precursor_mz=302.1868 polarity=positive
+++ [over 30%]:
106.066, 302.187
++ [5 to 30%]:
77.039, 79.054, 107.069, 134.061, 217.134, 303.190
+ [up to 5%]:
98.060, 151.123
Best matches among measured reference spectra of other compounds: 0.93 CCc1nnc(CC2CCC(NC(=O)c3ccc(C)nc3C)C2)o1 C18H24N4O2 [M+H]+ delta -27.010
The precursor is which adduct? [M+H]+
Formulas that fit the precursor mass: C9H25ClFN7O (+0.7 ppm), C17H23N3O2 (+1.6 ppm), C14H27ClF3N (+3.7 ppm), C15H28NO3P (-3.8 ppm), C11H25F2N3O4 (-5.9 ppm); 15 CHNOPSFCl formulas within 10 ppm
State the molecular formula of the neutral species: C17H23N3O2
Identify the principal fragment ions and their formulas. 217.134 C13H17N2O+, 134.061 C8H8NO+, 106.066 C7H8N+, 79.054 C6H7+, 77.039 C6H5+
Which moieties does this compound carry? amide, lactam, pyridine, piperidine
Proposed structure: Cc1cnc(C(=O)N2CCCC(N3CCCC3=O)C2)c(C)c1
MS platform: Bruker timsTOF Pro 2
Energy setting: stepped 20/40/60 eV
Collision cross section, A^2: 168.5
